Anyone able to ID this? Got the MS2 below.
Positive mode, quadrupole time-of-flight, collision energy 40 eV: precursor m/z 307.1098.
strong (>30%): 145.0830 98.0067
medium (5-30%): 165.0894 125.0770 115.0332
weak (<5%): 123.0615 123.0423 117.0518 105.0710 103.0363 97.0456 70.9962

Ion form [M+H]+; neutral M computed as 307.1098 - 1.0073 = 306.1025.
52 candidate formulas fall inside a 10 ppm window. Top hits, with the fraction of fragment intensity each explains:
C8H15FN8O2S +0.8 ppm, 81%
C9H19N6O2PS -0.8 ppm, 65%
C13H20F2N2S2 -3.5 ppm, 93%
C13H17F3N2OS +3.8 ppm, 99%
Annotation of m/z 165.0894 as C8H12F3+ requires C13H17F3N2OS; C13H20F2N2S2 cannot supply it.
Formula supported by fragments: C13H17F3N2OS, +3.8 ppm, RDBE 5.
Product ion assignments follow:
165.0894 C8H12F3+, loss of C5H6N2OS
145.0830 C8H11F2+, loss of C5H7FN2OS
Candidate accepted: O=C(CC1CCC(C(F)(F)F)CC1)NCc1cscn1, C13H17F3N2OS.
Without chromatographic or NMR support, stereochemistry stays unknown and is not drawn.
